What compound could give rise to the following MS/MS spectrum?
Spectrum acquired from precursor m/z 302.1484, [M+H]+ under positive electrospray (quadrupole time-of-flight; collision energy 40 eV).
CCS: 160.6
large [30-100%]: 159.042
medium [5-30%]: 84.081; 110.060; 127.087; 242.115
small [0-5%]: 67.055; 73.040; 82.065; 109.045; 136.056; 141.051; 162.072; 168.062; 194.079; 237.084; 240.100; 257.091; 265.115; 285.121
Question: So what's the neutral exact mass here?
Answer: 301.1402
Question: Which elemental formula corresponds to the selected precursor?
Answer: C14H19F3N3O+
Question: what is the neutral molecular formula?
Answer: C14H18F3N3O
Question: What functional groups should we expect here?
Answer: secondary amine; urea; benzene ring; piperidine; trifluoromethyl
Question: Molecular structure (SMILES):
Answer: NC(=O)N1CCC(NCc2ccccc2C(F)(F)F)CC1
